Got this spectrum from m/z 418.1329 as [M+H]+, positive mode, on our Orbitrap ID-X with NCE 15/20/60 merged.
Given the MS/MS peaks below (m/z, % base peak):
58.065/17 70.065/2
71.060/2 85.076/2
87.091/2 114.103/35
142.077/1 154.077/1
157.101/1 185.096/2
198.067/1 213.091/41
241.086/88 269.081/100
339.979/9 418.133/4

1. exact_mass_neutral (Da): 417.1246
2. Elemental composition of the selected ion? C21H24NO6S+
3. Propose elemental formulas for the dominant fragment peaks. 269.081 C16H13O4+; 241.086 C15H13O3+; 213.091 C14H13O2+; 58.065 C3H8N+
4. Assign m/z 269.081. C16H13O4+
5. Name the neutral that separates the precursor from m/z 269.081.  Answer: C5H11NO2S
6. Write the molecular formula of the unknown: C21H23NO6S
7. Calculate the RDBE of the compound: 11
8. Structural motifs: amide; benzene ring; furan
9. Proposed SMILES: Cc1coc2c1c(C)cc1oc(=O)c(CC(=O)NC3(C)CCS(=O)(=O)C3)c(C)c12
